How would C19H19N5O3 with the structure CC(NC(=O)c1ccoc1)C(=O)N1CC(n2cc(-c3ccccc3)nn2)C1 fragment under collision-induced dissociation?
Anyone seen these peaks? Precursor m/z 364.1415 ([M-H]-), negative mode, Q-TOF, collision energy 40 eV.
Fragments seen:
{{156.0685, 3},{144.0570, 100} C8H6N3-,{117.0472, 47} C7H5N2-,{116.0512, 62}}
